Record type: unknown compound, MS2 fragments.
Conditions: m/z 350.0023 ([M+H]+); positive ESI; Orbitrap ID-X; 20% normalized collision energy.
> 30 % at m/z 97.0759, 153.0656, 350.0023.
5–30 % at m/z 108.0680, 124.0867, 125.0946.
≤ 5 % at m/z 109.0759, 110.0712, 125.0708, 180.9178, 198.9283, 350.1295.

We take [M+H]+, so the intact neutral weighs 350.0023 - 1.0073 = 348.9950 Da.
Tolerance 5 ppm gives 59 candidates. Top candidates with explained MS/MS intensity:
C12H11Cl2FN3O2P +0.1 ppm, 97%
C8H10ClF2N3O6S +1.0 ppm, 97%
C10H12N3O5PS2 -1.6 ppm, 100%
C11H12ClN3O4S2 -2.2 ppm, 100%
C9H12Cl2F2N3O3P -3.2 ppm, 100%
Explained-intensity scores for C11H12ClN3O4S2 and C10H12N3O5PS2 are indistinguishable; the molecular formula is C11H12ClN3O4S2 (-2.2 ppm, RDBE 7).
Annotated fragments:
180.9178 C4H2ClO2S2+, loss of C7H11N3O2
153.0656 C7H9N2O2+, loss of C4H4ClNO2S2
125.0946 C6H11N3+, loss of C5H2ClO4S2
124.0867 C6H10N3+, loss of C5H3ClO4S2
108.0680 C6H8N2+, loss of C5H5ClNO4S2
97.0759 C5H9N2+, loss of C6H4ClNO4S2
Record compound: 2-(5-chlorothiophene-2-sulfonamido)-2-(1,5-dimethyl-1H-pyrazol-4-yl)acetic acid [C11H12ClN3O4S2] Cc1c(C(NS(=O)(=O)c2ccc(Cl)s2)C(=O)O)cnn1C
